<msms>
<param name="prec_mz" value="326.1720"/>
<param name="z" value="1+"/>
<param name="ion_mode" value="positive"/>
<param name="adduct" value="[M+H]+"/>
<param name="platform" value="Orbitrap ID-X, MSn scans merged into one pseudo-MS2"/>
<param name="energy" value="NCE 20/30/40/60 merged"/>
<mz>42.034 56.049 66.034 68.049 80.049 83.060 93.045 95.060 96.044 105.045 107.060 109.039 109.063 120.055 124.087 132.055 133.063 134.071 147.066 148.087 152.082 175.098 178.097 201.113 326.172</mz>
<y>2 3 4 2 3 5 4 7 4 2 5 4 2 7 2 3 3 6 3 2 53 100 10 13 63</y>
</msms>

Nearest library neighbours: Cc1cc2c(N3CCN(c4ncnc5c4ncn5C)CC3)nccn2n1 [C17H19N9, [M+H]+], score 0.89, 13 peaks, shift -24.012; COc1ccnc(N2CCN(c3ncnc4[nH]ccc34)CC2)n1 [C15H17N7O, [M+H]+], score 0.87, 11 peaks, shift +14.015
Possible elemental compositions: C16H27N3S2 (+0.3 ppm), C8H20F5N7O (-0.7 ppm), C16H19N7O (-1.2 ppm), C13H28NO6P (-2.2 ppm), C13H25F2N3O2S (+3.6 ppm); 16 CHNOPSFCl formulas within 5 ppm
Molecular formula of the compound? C16H19N7O
Parent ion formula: C16H20N7O+
Annotate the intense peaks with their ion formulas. 201.113 C11H13N4+, 178.097 C9H12N3O+, 175.098 C9H11N4+, 152.082 C7H10N3O+, 120.055 C6H6N3+
How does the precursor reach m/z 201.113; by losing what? C5H7N3O
Structure, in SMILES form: COc1ccnc(N2CCN(c3nccn4nc(C)cc34)CC2)n1
